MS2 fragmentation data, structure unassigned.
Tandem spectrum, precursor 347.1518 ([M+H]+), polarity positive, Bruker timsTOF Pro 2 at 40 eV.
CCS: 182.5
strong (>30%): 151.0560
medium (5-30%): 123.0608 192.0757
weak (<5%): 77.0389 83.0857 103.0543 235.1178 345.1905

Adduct [M+H]+ -> M = 347.1518 - 1.0073 = 346.1445 Da
Mass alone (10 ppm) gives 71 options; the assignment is C17H19FN4O3, error +1.2 ppm, RDBE 10.
Fragment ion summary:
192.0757 C9H10N3O2+, loss of C8H10FNO
151.0560 C9H8FO+, loss of C8H12N4O2
123.0608 C8H8F+, loss of C9H12N4O3
103.0543 C8H7+, loss of C9H13FN4O3
Rough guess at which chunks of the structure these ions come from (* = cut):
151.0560 *C(=O)c1cc(C)c(F)c(C)c1
123.0608 *c1cc(C)c(F)c(C)c1
103.0543 *c1cc(C)c(*)c(C)c1
Assigned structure n1nc(C(=O)O)cn1C1CCN(C(=O)c2cc(C)c(F)c(C)c2)CC1; molecular formula C17H19FN4O3.
